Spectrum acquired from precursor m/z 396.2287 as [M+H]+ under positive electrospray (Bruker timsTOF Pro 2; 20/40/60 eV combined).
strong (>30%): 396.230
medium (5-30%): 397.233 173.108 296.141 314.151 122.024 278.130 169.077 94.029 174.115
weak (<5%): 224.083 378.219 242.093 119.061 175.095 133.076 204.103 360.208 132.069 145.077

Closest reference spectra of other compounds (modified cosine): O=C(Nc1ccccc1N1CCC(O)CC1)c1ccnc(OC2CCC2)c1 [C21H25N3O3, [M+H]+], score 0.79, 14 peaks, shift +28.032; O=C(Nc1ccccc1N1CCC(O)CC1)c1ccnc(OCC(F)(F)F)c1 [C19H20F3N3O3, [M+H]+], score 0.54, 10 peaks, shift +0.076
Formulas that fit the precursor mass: C17H35Cl2N5O (-1.1 ppm), C23H29N3O3 (+1.3 ppm), C13H30ClF4N7 (+6.8 ppm); 52 CHNOPSFCl formulas within 10 ppm
Proposed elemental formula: C23H29N3O3
Top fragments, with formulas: 314.151 C17H20N3O3+; 296.141 C17H18N3O2+; 173.108 C11H13N2+
Deduced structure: C1CCCC(Oc2cc(C(=O)Nc3ccccc3N3CCC(O)CC3)ccn2)C1
